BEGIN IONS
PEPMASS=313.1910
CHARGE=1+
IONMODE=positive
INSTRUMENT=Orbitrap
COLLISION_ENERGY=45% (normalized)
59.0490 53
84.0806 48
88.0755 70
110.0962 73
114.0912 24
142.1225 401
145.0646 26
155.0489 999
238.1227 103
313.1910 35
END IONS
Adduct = [M+H]+
Formula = C19H24N2O2
Groups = amide, methoxy, tertiary amine, benzene ring, piperidine
Smiles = COCCN1CCC(NC(=O)c2ccc3ccccc3c2)CC1
